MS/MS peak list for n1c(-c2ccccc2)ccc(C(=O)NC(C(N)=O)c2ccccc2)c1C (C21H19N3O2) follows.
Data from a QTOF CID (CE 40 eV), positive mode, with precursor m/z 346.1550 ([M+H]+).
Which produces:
intense (30-100%)	168.081 [C12H10N+],196.076 [C13H10NO+]
moderate (5-30%)	301.134 [C20H17N2O+]
faint (0-5%)	141.071
